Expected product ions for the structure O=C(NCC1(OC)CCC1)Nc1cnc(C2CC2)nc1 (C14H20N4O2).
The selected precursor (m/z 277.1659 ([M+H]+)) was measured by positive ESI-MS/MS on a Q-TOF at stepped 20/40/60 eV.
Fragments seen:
| m/z | rel. int. | ion |
|---|---|---|
| 79.029 | 6 | C4H3N2+ |
| 80.050 | 2 | C5H6N+ |
| 81.045 | 4 | C4H5N2+ |
| 84.081 | 7 | C5H10N+ |
| 106.040 | 7 | C5H4N3+ |
| 107.024 | 3 | C5H3N2O+ |
| 107.061 | 6 | C6H7N2+ |
| 108.056 | 13 | C5H6N3+ |
| 109.076 | 4 | C6H9N2+ |
| 112.051 | 5 |  |
| 116.107 | 4 | C6H14NO+ |
| 134.035 | 25 | C6H4N3O+ |
| 136.087 | 13 | C7H10N3+ |
| 162.067 | 100 | C8H8N3O+ |
| 178.098 | 4 |  |
| 210.125 | 12 |  |
| 245.141 | 6 | C13H17N4O+ |
| 277.167 | 44 | C14H21N4O2+ |
CCS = 170.4
